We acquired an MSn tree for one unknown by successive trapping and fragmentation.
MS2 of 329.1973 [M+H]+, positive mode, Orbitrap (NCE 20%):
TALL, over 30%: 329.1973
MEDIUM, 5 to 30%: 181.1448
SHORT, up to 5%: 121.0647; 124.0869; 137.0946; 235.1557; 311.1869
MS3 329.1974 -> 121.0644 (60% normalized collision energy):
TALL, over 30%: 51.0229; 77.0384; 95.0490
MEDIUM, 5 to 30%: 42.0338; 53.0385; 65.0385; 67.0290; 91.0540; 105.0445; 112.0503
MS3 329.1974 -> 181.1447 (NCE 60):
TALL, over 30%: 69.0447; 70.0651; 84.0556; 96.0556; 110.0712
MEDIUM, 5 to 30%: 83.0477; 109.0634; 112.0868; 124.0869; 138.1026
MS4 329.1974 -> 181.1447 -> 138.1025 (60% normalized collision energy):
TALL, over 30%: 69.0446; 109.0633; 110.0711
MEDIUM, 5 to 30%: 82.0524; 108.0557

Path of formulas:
C18H25N4O2+ -(C10H16N4O)-> C8H9O+
C18H25N4O2+ -(C9H8O2)-> C9H17N4+ -(C2H5N)-> C7H12N3+
Formula: C18H24N4O2
Smiles: CCn1ccnc1N1CCN(C(=O)C(C)Oc2ccccc2)CC1
